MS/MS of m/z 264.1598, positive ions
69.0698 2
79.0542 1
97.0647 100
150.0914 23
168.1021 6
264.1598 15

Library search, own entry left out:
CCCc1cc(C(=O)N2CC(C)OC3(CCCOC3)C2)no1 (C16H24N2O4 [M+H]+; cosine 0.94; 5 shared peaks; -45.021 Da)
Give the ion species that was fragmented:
[M+H]+
State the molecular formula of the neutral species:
C15H21NO3
Note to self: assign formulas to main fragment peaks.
168.1021 C9H14NO2+; 150.0914 C9H12NO+; 97.0647 C6H9O+
Structure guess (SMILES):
COc1cc(CCO)ccc1NC(=O)C1CC1(C)C
Instrument:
Orbitrap ID-X
CE:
NCE 15
